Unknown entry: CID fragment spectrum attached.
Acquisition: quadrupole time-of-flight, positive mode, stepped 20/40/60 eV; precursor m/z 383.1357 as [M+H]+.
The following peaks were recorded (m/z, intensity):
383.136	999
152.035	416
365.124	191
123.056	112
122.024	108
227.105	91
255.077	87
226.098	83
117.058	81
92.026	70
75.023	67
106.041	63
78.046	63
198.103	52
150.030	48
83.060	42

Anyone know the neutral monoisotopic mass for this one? 382.1277. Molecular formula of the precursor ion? C19H19N4O5+. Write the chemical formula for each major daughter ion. 365.124 C19H17N4O4+; 226.098 C13H12N3O+; 152.035 C7H6NO3+; 122.024 C6H4NO2+; 75.023 C6H3+. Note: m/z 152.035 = C7H6NO3+. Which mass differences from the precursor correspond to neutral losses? H2O (water) to 365.124. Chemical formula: C19H18N4O5. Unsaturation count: 13. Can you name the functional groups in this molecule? amide, nitro, benzene ring, pyrazole. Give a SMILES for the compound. Cc1c(NC(=O)COc2ccc([N+](=O)[O-])cc2)c(=O)n(-c2ccccc2)n1C.
